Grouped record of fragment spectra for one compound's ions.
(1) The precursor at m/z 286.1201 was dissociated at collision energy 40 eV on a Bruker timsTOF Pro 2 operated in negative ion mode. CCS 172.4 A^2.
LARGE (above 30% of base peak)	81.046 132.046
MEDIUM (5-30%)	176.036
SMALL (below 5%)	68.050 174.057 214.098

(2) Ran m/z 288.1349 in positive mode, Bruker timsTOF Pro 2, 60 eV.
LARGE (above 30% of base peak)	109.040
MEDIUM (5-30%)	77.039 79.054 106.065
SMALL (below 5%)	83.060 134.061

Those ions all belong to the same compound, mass 287.1274 from 286.1201 as [M-H]-; 287.1276 from 288.1349 as [M+H]+.
FORMULA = C15H17N3O3
FRAGMENTS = from the [M+H]+ precursor, 109.040 C5H5N2O+; 106.065 C7H8N+; 83.060 C4H7N2+; 79.054 C6H7+; 77.039 C6H5+
SMILES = CCn1nc(C)cc1C(=O)Nc1ccc(C(=O)O)c(C)c1
NAME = 4-(1-ethyl-3-methyl-1H-pyrazole-5-amido)-2-methylbenzoic acid
